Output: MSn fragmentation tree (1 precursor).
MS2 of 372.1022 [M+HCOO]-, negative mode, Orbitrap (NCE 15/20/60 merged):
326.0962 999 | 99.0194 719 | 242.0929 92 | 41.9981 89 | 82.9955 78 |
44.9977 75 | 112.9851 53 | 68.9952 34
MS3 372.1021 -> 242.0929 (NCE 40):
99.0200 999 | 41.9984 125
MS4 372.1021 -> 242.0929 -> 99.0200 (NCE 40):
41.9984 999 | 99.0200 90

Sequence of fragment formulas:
C18H18N3O4S- -(C5H6O2S)-> C13H12N3O2- -(C10H9N)-> C3H3N2O2-
Formula	C17H17N3O2S
Smiles	O=C(CNC(=O)c1cccs1)NCCc1c[nH]c2ccccc12
